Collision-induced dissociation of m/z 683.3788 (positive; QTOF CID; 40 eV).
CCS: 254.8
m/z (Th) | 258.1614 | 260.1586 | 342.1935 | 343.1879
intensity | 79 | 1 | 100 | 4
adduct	[2M+H]+
formula	C18H23N5O2
smiles	c1cccc(N2CCC(N3CCN(Cc4nnc(C)o4)CC3)C2=O)c1
name	3-{4-[(5-methyl-1,3,4-oxadiazol-2-yl)methyl]piperazin-1-yl}-1-phenylpyrrolidin-2-one
